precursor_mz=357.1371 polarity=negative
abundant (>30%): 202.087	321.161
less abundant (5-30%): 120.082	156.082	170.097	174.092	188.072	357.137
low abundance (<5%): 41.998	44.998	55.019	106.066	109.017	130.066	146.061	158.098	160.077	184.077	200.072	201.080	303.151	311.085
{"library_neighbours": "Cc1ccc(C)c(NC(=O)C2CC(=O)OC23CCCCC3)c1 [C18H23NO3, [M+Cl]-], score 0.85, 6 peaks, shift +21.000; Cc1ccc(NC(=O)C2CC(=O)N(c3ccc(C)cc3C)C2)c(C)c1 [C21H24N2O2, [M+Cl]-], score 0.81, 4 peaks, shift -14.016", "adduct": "[M+Cl]-", "candidate_formulas": "C10H20F2N8O2 (-0.1 ppm), C12H26N4O4S (+0.7 ppm), C20H22N2O2 (-1.3 ppm), C13H22N8S (-3.5 ppm), C13H27FN4S2 (+4.9 ppm); 15 CHNOPSFCl formulas within 5 ppm", "formula": "C20H22N2O2", "smiles": "Cc1cccc(C)c1NC(=O)C1CC(=O)N(Cc2ccccc2)C1", "instrument": "Orbitrap ID-X, MSn scans merged into one pseudo-MS2", "collision_energy": "stepped or merged NCE 15/20/40/60"}
